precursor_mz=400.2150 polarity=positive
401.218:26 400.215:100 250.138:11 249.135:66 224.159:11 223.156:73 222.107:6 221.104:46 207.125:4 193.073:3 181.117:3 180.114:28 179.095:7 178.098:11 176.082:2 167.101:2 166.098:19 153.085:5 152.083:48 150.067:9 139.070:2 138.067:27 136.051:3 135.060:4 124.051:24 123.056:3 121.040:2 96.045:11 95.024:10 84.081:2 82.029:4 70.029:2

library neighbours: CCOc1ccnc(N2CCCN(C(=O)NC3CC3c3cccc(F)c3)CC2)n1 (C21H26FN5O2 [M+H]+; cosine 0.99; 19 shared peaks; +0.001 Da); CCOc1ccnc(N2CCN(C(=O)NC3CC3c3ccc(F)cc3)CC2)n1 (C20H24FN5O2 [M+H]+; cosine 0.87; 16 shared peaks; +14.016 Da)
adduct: [M+H]+
neutral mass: 399.2071
formula: C21H26FN5O2
rdbe: 11
smiles: CCOc1ccnc(N2CCCN(C(=O)NC3CC3c3ccc(F)cc3)CC2)n1
instrument: Bruker timsTOF Pro 2
collision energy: stepped 20/40/60 eV
ccs: 189.6
